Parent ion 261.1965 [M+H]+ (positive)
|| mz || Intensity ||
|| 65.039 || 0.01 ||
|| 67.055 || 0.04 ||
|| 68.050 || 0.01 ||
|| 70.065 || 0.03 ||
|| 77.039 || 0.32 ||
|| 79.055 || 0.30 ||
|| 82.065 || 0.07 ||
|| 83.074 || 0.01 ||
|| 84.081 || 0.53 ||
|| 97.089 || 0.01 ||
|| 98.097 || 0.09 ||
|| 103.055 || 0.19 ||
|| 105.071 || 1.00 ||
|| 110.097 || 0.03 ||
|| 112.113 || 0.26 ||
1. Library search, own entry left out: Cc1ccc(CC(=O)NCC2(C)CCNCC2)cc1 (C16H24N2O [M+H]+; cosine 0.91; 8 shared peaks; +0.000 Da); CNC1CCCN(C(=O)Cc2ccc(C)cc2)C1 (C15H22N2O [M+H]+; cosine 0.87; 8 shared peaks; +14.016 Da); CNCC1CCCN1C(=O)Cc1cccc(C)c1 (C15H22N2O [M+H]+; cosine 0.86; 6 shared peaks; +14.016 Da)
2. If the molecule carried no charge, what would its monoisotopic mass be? 260.1889
3. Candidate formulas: C16H24N2O (+1.4 ppm), C13H25FN2O2 (-3.0 ppm), C14H29O2P (-5.0 ppm), C15H29ClO (-5.6 ppm), C9H21FN8 (+7.3 ppm)
4. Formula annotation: C16H24N2O
5. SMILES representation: CCN1CCCC1CNC(=O)Cc1ccccc1C
6. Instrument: Bruker timsTOF Pro 2
7. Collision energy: 60 eV
8. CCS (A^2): 162.4
